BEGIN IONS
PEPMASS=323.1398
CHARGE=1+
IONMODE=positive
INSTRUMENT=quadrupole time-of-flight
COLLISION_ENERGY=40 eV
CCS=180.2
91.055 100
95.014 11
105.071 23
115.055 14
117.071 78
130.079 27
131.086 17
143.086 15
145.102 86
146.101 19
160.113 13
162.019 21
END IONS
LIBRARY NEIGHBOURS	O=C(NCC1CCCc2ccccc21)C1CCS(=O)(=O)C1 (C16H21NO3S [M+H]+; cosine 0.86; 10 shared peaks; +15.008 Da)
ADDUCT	[M+H]+
FORMULA	C19H18N2O3
FRAGMENTS	162.019 C8H4NO3+; 145.102 C11H13+; 143.086 C11H11+; 131.086 C10H11+; 130.079 C10H10+; 117.071 C9H9+; 105.071 C8H9+; 91.055 C7H7+
RDBE	12
SMILES	c1coc(-c2cc(C(=O)N3CCC(c4ccccc4)CC3)no2)c1
